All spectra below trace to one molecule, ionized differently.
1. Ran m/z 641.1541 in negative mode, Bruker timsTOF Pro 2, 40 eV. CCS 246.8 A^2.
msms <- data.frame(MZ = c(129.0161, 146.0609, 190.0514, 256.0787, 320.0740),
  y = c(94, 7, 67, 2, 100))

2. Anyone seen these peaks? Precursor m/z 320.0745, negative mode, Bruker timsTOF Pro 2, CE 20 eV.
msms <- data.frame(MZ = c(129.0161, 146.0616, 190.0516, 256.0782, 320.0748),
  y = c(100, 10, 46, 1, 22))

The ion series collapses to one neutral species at 321.0807 from 641.1541 as [2M-H]-, 321.0818 from 320.0745 as [M-H]-.
Formula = C16H13F2NO4
Fragments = from the [M-H]- precursor, 146.0616 C9H8NO-; 129.0161 C6H3F2O-
Smiles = c1ccc(C(=O)O)cc1C(=O)NCCOc1ccc(F)cc1F
